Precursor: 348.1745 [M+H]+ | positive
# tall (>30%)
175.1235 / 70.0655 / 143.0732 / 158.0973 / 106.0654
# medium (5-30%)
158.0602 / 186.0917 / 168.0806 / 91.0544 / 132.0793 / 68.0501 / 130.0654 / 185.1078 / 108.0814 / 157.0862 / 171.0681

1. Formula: C18H25N3O2S
2. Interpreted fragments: 175.1235 C11H15N2+, 158.0973 C11H12N+, 143.0732 C10H9N+, 106.0654 C7H8N+, 70.0655 C4H8N+
3. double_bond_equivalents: 8
4. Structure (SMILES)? CC(=O)N1CCCC1C(=O)Nc1cccc(CN2CCSCC2)c1
5. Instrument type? Bruker timsTOF Pro 2
6. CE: 60 eV
7. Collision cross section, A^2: 177.7
